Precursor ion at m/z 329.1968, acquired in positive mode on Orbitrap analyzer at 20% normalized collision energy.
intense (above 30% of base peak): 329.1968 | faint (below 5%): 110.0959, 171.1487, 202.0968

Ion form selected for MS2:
[M+H]+
Mass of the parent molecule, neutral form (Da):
328.1899
Formula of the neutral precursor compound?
C18H24N4O2
Top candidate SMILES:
CCN1CCC2OCCN(C(=O)Cc3ccc4cn[nH]c4c3)C2C1
